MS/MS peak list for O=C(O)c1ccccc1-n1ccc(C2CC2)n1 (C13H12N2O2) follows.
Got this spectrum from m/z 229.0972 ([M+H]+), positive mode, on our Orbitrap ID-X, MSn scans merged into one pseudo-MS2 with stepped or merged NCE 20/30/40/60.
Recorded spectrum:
* 211.087 -> 100 C13H11N2O+
* 166.065 -> 39 C12H8N+
* 184.076 -> 33
* 167.073 -> 26 C12H9N+
* 140.049 -> 25 C10H6N+
* 193.076 -> 22 C13H9N2+
* 139.054 -> 19
* 183.055 -> 19 C11H7N2O+
* 89.038 -> 16 C7H5+
* 192.068 -> 15 C13H8N2+
* 116.049 -> 14
* 156.044 -> 12 C10H6NO+
* 156.081 -> 12
* 154.065 -> 10 C11H8N+
* 155.060 -> 9 C10H7N2+
* 183.092 -> 9 C12H11N2+
